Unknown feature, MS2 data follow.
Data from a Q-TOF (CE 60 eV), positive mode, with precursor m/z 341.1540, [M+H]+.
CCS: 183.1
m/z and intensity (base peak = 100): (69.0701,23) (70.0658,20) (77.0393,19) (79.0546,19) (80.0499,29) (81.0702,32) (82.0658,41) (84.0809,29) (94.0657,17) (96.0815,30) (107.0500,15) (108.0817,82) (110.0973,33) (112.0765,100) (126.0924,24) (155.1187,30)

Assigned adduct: [M+H]+. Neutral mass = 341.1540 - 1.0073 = 340.1467 Da.
Formula: C16H24N2O4S, +3.1 ppm, RDBE 6 (one of 59 candidates at 10 ppm).
Top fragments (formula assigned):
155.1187 C8H15N2O+, loss of C8H10O3S
112.0765 C6H10NO+, loss of C10H15NO3S
110.0973 C7H12N+, loss of C9H13NO4S
108.0817 C7H10N+, loss of C9H15NO4S
96.0815 C6H10N+, loss of C10H15NO4S
82.0658 C5H8N+, loss of C11H17NO4S
81.0702 C6H9+, loss of C10H16N2O4S
Identification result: 2-{1-[2-(3-methoxybenzenesulfonyl)ethyl]piperidin-4-yl}acetamide (C16H24N2O4S) with SMILES COc1cccc(S(=O)(=O)CCN2CCC(CC(N)=O)CC2)c1.
